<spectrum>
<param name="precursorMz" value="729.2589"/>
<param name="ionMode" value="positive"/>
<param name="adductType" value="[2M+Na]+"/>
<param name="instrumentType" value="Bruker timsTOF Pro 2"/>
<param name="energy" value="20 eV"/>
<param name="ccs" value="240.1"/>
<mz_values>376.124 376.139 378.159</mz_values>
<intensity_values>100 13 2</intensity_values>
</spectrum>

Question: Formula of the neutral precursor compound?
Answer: C17H18F3N3O2
